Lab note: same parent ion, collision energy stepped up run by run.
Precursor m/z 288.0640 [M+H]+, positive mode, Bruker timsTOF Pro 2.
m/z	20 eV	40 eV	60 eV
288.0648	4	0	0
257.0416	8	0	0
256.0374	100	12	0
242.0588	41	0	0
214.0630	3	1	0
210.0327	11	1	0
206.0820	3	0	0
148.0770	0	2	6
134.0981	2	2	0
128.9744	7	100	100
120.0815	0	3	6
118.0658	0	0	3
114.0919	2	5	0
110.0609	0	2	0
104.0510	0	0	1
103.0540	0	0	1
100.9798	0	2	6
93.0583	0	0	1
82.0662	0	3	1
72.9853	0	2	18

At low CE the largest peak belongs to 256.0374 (C11H11ClNO4+); by high CE, 128.9744 (C5H2ClO2+) is largest.
FRAGMENTS: 256.0374 C11H11ClNO4+, 242.0588 C11H13ClNO3+, 210.0327 C10H9ClNO2+, 128.9744 C5H2ClO2+, 72.9853 C3H2Cl+
FORMULA: C12H14ClNO5
SMILES: COCC1(C(=O)O)CCCN1C(=O)c1ccc(Cl)o1
